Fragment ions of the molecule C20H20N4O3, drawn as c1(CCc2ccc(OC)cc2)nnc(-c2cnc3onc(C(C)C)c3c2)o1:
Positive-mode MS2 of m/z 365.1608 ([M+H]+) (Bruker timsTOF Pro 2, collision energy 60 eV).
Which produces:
'77.0396' '12' C6H5+; '78.0474' '8' C6H6+; '91.0550' '11' C7H7+; '106.0420' '4'; '121.0654' '100' C8H9O+
Ion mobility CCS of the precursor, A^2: 273.1
